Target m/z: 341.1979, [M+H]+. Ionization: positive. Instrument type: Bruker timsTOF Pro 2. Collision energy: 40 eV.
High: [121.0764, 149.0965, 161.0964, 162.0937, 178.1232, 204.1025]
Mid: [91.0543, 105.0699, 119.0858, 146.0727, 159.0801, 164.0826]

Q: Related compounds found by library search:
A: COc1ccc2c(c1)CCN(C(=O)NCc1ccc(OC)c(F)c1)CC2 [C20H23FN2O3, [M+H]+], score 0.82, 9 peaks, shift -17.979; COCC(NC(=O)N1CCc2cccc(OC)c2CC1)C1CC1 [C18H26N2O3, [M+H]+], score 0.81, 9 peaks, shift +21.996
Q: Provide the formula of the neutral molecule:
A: C19H24N4O2
Q: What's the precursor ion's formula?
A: C19H25N4O2+
Q: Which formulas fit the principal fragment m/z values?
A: 204.1025 C12H14NO2+, 178.1232 C11H16NO+, 161.0964 C11H13O+, 149.0965 C10H13O+, 121.0764 C7H9N2+
Q: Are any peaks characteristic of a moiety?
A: 91.0543 = benzyl/tropylium
Q: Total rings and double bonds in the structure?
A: 10
Q: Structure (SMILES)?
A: COc1cccc2c1CCN(C(=O)NC1CCc3[nH]ncc3C1)CC2
